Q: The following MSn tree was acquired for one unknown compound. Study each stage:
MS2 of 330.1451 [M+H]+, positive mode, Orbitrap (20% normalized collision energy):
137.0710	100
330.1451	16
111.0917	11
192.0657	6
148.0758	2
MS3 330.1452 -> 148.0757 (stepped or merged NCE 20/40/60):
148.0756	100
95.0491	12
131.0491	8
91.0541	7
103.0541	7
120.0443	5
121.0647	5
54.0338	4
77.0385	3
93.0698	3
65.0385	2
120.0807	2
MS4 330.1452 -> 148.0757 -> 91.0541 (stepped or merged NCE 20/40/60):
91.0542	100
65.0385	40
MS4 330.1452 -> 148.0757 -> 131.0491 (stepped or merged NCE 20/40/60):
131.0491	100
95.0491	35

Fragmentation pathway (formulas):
C17H20N3O4+ -(C8H10N2O3)-> C9H10NO+ -(C2H3NO)-> C7H7+
C17H20N3O4+ -(C8H10N2O3)-> C9H10NO+ -(H3N)-> C9H7O+
FORMULA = C17H19N3O4
SMILES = Cc1nn(C)c(C)c1C(=O)N1CCOc2ccccc2C1C(=O)O
